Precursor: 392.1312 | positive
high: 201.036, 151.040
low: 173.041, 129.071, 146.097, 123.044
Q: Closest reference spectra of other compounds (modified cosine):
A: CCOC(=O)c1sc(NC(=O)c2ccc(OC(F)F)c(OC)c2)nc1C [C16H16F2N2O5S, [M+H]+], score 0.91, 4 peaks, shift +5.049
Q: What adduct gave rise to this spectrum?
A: [M+H]+
Q: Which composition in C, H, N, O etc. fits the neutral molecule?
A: C20H19F2NO5
Q: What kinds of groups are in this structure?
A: carboxylic acid, amide, methoxy, benzene ring, pyrrolidine
Q: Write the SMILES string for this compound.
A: COc1cc(C(=O)N2C(C(=O)O)CCC2c2ccccc2)ccc1OC(F)F
Q: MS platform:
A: Bruker timsTOF Pro 2
Q: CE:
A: 40 eV
Q: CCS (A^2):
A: 183.3
